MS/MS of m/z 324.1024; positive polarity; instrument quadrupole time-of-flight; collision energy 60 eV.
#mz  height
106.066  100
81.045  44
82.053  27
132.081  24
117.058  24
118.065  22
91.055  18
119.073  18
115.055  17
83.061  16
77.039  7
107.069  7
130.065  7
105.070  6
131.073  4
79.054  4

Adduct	[M+H]+
Formula	C14H17N3O4S
Fragments	132.081 C9H10N+, 119.073 C8H9N+, 118.065 C8H8N+, 117.058 C8H7N+, 106.066 C7H8N+, 91.055 C7H7+, 82.053 C4H6N2+, 81.045 C4H5N2+
Smiles	Cn1cnc(S(=O)(=O)Nc2ccc(CCCC(=O)O)cc2)c1
Name	4-[4-(1-methyl-1H-imidazole-4-sulfonamido)phenyl]butanoic acid
